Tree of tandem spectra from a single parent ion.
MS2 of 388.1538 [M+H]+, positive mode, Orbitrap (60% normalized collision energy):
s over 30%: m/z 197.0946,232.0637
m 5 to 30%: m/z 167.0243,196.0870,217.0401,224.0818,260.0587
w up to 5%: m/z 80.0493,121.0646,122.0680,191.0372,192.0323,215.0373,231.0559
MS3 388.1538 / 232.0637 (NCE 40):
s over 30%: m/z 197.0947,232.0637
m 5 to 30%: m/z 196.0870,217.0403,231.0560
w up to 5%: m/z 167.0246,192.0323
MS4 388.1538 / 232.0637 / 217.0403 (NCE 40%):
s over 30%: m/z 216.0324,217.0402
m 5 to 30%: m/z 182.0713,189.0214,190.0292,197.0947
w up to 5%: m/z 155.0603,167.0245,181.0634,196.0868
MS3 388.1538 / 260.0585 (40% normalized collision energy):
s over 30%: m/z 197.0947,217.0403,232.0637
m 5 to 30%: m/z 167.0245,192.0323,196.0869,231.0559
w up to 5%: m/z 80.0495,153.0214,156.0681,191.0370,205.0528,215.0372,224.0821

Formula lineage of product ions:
C19H23ClN5O2+, minus C7H12N2O2 gives C12H11ClN3+, minus CH3 gives C11H8ClN3+
C19H23ClN5O2+, minus C6H12N2O gives C13H11ClN3O+
Which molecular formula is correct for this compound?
C19H22ClN5O2
Suggested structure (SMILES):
Cc1cc(C)nc(Nc2ccc(Cl)c(C(=O)N(C)C3CCN(C)C3=O)c2)n1
